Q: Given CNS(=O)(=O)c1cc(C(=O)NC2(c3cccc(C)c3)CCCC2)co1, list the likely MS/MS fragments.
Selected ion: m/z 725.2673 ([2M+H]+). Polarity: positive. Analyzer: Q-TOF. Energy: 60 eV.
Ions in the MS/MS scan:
159.1172;100(C12H15+)  173.9868;22(C5H4NO4S+)  188.0026;19(C6H6NO4S+)  205.0290;8
